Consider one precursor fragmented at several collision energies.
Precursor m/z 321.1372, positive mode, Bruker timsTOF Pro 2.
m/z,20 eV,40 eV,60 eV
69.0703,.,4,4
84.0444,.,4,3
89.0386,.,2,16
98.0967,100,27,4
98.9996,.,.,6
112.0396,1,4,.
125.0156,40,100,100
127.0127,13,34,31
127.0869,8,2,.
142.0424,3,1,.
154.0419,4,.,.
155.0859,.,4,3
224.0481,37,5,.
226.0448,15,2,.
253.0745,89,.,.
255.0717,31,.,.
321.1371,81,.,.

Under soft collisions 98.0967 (C6H12N+) leads; under hard collisions 125.0156 (C7H6Cl+) leads.
How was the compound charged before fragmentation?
[M+H]+
Base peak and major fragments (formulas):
253.0745 C12H14ClN2O2+; 224.0481 C11H11ClNO2+; 125.0156 C7H6Cl+; 98.0967 C6H12N+; 89.0386 C7H5+
Which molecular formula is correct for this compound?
C17H21ClN2O2
Inferred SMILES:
O=C(NCc1ccccc1Cl)C1CC(=O)N(C2CCCC2)C1
